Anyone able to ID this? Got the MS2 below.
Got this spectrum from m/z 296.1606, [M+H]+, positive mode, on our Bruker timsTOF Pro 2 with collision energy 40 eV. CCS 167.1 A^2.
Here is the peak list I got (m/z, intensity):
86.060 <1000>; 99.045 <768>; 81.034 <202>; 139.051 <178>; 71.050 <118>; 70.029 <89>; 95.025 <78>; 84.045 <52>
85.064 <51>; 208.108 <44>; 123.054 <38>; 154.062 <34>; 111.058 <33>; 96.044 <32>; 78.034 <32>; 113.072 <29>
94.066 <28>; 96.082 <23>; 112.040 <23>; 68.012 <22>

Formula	C14H21N3O4
Smiles	CCOC1CC(C(=O)N2CCOCC2c2noc(C)n2)C1
